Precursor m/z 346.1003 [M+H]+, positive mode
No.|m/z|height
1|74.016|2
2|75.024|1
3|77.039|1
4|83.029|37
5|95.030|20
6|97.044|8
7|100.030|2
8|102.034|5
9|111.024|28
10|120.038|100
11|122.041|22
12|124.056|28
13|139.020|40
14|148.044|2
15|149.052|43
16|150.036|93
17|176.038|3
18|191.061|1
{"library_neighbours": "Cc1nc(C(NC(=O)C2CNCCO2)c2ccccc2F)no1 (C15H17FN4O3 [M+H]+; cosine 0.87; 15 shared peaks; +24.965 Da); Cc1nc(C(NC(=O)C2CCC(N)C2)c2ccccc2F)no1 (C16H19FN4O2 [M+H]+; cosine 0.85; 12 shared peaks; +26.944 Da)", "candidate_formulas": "C17H13F2N3O3 (+1.5 ppm), C12H16FN5O4S (+6.7 ppm), C12H19F4N3S2 (-7.6 ppm), C9H14F3N5O6 (+9.9 ppm); 85 CHNOPSFCl formulas within 10 ppm", "formula": "C17H13F2N3O3", "fragments": "124.056 C7H7FN+; 111.024 C6H4FO+; 97.044 C6H6F+; 83.029 C5H4F+", "smiles": "c1cc(F)cc(C(=O)NC(c2noc(C)n2)c2ccccc2F)c1O", "instrument": "Bruker timsTOF Pro 2", "collision_energy": "60 eV", "ccs": "175.2"}
